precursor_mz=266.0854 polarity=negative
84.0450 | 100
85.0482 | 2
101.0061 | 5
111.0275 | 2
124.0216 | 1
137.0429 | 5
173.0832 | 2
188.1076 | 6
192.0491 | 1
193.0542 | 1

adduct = [M-H]-
formula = C13H17NO3S
fragments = 137.0429 C8H9S-, 84.0450 C4H6NO-
smiles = Cc1cc(C(C)NC(=O)C2(C(=O)O)CC2)c(C)s1
instrument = Bruker timsTOF Pro 2
collision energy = 40 eV
ccs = 179.8
